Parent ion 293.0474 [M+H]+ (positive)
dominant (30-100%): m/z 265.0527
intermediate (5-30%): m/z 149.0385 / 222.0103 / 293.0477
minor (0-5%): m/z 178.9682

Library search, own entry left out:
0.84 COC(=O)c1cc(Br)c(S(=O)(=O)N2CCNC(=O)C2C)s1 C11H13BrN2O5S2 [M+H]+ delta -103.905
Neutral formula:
C9H13ClN4O3S
What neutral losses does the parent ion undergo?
CO (carbon monoxide) to 265.0527
Output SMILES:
C1(C)C(=O)NCCN1S(=O)(=O)c1c(Cl)cnn1C
What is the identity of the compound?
4-[(4-chloro-1-methyl-1H-pyrazol-5-yl)sulfonyl]-3-methylpiperazin-2-one
Instrument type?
Bruker timsTOF Pro 2
Energy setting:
20 eV
CCS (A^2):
159.1
